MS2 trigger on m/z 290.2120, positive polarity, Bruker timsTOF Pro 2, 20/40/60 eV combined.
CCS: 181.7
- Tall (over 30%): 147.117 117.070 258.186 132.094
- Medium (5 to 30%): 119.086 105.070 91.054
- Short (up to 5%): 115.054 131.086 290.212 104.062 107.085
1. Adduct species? [M+H]+
2. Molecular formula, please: C18H27NO2
3. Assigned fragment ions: 258.186 C17H24NO+, 147.117 C11H15+, 132.094 C10H12+, 131.086 C10H11+, 119.086 C9H11+, 117.070 C9H9+, 115.054 C9H7+, 91.054 C7H7+
4. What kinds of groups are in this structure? amide, methoxy, benzene ring
5. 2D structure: COC1(CC(=O)NCc2ccc(C(C)(C)C)cc2)CCC1
